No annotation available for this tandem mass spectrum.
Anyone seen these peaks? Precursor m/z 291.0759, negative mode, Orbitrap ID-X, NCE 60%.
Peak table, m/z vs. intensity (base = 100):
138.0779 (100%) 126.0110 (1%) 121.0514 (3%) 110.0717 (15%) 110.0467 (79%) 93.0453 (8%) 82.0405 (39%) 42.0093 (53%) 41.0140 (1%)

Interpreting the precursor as [M-H]- gives M = 291.0759 + 1.0073, i.e. 292.0832 Da.
formula_candidates=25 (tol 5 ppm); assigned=C12H13ClN6O; error=-2.6 ppm; rdbe=9
My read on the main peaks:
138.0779 C5H8N5-, loss of C7H4ClNO
110.0467 C3H4N5-, loss of C9H8ClNO
93.0453 C5H5N2-, loss of C7H7ClN4O
Fragment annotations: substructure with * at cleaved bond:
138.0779 *NC1(c2nn[nH]n2)CCC1
The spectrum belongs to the C12H13ClN6O compound c1(NC(=O)NC2(c3nn[nH]n3)CCC2)cccc(Cl)c1.
Isomeric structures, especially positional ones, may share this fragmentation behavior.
